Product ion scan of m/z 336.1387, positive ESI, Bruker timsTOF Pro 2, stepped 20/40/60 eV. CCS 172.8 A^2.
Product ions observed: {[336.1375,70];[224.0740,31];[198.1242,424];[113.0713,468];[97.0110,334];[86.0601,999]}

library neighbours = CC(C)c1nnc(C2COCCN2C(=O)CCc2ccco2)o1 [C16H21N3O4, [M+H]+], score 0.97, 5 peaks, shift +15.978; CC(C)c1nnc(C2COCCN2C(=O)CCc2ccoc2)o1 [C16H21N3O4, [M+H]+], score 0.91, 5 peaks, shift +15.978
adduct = [M+H]+
neutral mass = 335.1304
formula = C16H21N3O3S
smiles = CC(C)c1nnc(C2COCCN2C(=O)CCc2cccs2)o1
